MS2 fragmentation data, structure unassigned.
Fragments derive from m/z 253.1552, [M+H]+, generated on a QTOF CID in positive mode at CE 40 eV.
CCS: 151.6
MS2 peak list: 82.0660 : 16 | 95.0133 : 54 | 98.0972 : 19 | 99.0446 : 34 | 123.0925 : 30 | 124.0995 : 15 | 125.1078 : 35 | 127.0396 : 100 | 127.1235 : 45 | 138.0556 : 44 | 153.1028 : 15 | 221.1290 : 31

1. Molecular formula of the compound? C13H20N2O3
2. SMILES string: COC(=O)C1CC1C(=O)N1CCN(C2CC2)CC1
